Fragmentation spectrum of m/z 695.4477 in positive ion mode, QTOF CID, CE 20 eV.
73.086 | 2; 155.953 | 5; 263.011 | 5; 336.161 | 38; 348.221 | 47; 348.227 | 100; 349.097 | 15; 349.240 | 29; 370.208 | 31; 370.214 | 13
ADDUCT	[2M+H]+
FORMULA	C19H29N3O3
FRAGMENTS	348.227 C19H30N3O3+
SMILES	CNC(=O)CC1CCN(C(=O)NCCc2cc(C)ccc2OC)CC1
